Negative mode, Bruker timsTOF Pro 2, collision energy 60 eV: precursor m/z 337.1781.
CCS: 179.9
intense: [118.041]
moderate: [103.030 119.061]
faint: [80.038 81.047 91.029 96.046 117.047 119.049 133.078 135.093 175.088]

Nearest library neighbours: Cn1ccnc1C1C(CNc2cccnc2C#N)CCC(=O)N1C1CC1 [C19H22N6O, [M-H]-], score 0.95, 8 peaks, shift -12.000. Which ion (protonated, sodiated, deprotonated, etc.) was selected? [M-H]-. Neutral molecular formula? C18H22N6O. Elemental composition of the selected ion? C18H21N6O-. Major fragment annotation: 119.061 C7H7N2-, 118.041 C6H4N3-, 103.030 C6H3N2-, 96.046 C5H6NO-, 81.047 C4H5N2-. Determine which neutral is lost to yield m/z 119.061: C11H14N4O. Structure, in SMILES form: CCN1C(=O)CCC(CNc2cccnc2C#N)C1c1nccn1C.
